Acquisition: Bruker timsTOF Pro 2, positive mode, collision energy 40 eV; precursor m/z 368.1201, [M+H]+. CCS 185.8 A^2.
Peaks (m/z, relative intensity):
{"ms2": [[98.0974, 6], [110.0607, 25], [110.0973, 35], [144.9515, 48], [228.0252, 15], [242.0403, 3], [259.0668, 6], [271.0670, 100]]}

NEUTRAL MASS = 367.1121
FORMULA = C17H22ClN3O2S
RDBE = 8
SMILES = Cc1nc(CN2CCC(CNC(=O)c3sccc3Cl)CC2)oc1C
